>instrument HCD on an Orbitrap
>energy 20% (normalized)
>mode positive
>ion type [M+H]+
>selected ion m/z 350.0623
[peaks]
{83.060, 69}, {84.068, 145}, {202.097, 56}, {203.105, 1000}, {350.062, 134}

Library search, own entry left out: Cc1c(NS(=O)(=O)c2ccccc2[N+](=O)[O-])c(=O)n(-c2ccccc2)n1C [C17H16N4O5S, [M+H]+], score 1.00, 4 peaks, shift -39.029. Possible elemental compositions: C15H15N3O3S2 (-1.3 ppm), C7H12Cl2F3N9 (+1.6 ppm), C13H15ClF2N3O2P (-2.4 ppm), C10H15F3NO7P (+3.4 ppm), C8H12F4N5O4P (-3.7 ppm); 53 CHNOPSFCl formulas within 5 ppm. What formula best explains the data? C15H15N3O3S2. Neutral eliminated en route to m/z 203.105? C4H3O2S2. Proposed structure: Cc1c(NS(=O)(=O)c2cccs2)c(=O)n(-c2ccccc2)n1C.
